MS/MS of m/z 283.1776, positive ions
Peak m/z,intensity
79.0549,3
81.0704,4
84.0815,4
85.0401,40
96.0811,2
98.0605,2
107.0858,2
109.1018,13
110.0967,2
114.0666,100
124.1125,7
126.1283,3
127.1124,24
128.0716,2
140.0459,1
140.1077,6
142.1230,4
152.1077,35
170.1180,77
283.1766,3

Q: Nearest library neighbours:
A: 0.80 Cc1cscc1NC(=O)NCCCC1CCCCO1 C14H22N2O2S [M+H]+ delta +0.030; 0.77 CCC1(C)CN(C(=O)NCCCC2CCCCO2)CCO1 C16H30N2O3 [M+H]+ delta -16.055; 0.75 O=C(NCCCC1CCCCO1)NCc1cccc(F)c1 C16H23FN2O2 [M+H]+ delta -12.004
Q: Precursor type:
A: [M+H]+
Q: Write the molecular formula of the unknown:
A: C13H22N4O3
Q: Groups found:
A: urea
Q: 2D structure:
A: C1CCCOC1CCCNC(=O)NCc1nc(C)no1
Q: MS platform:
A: Bruker timsTOF Pro 2
Q: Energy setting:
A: 20/40/60 eV combined
Q: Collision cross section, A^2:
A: 165.4
